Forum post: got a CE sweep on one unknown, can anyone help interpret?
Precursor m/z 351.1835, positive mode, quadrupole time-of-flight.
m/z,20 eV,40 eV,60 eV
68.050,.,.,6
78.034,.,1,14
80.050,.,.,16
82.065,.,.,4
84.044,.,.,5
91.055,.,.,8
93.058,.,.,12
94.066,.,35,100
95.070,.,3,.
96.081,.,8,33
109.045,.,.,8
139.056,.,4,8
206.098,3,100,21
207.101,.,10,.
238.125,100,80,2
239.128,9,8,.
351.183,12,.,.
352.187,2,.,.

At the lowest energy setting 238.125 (C13H17FNO2+) is the base peak; at the highest, 94.066 (C6H8N+) is.
What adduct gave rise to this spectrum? [M+H]+
So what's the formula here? C17H23FN4O3
Top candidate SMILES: CCn1c(C2CC(OC)CN2CCOc2ccccc2F)n[nH]c1=O
